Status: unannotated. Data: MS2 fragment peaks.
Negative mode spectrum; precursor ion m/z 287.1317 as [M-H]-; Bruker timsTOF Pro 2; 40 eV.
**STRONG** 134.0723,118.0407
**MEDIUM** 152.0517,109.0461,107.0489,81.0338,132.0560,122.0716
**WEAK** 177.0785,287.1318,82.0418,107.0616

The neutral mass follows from [M-H]- as 287.1317 + 1.0073 = 288.1390 Da.
Accurate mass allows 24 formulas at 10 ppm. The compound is C15H17FN4O (+1.2 ppm, 9 rings plus double bonds).
Diagnostic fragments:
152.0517 C8H7FNO-, loss of C7H9N3
134.0723 C7H8N3-, loss of C8H8FNO
118.0407 C6H4N3-, loss of C9H12FNO
109.0461 C7H6F-, loss of C8H10N4O
81.0338 C5H5O-, loss of C10H11FN4
Putative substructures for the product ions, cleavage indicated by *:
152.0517 *N(*)C(=O)c1ccc(F)cc1C
134.0723 *CCCCC(*)c1nc[nH]n1
109.0461 *c1ccc(F)cc1C
In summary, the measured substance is Cc1cc(F)ccc1C(=O)N1CCCCC1c1nc[nH]n1, of composition C15H17FN4O.
FYI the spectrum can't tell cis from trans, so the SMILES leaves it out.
